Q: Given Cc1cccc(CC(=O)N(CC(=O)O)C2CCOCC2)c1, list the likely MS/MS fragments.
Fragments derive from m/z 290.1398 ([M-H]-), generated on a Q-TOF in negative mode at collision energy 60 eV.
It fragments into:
above 30% of base peak at m/z 158.0826.
5-30% at m/z 131.0491.
below 5% at m/z 80.0500.
Ion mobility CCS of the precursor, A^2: 174.3
